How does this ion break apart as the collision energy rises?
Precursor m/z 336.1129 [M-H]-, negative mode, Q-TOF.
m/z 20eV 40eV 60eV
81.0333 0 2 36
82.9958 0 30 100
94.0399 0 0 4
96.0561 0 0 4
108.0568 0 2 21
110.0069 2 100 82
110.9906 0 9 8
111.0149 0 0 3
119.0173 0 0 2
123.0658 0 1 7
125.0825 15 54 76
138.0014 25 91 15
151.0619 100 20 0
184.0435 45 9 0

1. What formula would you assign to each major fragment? 184.0435 C8H10NO2S-, 151.0619 C6H7N4O-, 138.0014 C6H4NOS-, 125.0825 C5H9N4-, 110.0069 C5H4NS-, 108.0568 C5H6N3-
2. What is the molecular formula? C14H19N5O3S
3. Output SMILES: O=C(OCC)c1sc(NC(=O)NCCCc2nc[nH]n2)cc1C
4. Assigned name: ethyl 3-methyl-5-({[3-(1H-1,2,4-triazol-3-yl)propyl]carbamoyl}amino)thiophene-2-carboxylate
